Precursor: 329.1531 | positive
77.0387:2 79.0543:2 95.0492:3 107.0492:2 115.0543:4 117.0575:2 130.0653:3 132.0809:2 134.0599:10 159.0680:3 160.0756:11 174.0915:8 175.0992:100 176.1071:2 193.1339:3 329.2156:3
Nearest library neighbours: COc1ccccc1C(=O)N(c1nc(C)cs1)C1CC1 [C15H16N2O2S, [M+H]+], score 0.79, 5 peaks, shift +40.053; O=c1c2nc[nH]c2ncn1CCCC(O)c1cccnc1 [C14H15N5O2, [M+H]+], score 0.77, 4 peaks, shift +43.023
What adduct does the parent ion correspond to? [M]+
State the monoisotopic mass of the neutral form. 329.1540
Molecular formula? C18H20FN3O2
What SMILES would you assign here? COc1ccccc1N1CCC(NC(=O)Nc2cccc(F)c2)C1
MS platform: Orbitrap ID-X, MSn scans merged into one pseudo-MS2
Energy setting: NCE 20/30/40/60 merged
